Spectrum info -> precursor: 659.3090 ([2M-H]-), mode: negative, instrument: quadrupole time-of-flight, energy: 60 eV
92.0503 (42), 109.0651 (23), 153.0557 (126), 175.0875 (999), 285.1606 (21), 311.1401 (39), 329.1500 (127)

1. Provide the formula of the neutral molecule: C18H22N2O4
2. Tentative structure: O=C(CC1(C(=O)O)CCCC1)Nc1ccc(C(=O)NC2CC2)cc1
